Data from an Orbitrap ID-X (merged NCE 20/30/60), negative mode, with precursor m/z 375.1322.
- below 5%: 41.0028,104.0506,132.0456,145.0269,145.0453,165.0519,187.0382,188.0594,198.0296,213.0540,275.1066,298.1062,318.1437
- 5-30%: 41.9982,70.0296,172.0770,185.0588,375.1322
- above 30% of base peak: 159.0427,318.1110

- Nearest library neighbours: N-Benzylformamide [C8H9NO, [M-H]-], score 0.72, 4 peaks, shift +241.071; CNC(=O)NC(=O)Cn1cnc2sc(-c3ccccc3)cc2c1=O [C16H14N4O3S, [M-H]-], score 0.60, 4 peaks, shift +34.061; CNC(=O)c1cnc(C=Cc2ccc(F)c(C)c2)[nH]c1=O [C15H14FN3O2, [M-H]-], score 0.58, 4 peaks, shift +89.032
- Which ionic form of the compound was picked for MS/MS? [M-H]-
- Formulas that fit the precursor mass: C10H26ClFN8S2 (+0.1 ppm), C20H19F3N2O2 (-1.0 ppm), C14H29FO6S2 (+1.4 ppm); 55 CHNOPSFCl formulas within 5 ppm
- What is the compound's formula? C20H19F3N2O2
- Diagnostic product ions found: 41.9982 = cyanate
- Unsaturation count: 11
- Suggested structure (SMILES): CNC(=O)C(NC(=O)C1CC1c1ccc(C(F)(F)F)cc1)c1ccccc1
